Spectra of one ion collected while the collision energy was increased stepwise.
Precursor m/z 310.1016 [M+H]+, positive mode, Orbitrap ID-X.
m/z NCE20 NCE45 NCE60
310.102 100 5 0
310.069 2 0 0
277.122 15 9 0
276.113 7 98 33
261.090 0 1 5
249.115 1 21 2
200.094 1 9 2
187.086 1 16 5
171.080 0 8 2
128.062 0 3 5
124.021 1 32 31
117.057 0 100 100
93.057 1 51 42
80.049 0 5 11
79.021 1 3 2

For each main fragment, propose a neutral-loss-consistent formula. 187.086 C11H11N2O+; 124.021 C6H6NS+; 93.057 C6H7N+; 80.049 C5H6N+
What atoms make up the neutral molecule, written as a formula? C17H15N3OS
SMILES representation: COc1cccc(-c2ccc(SCc3ccncc3)nn2)c1
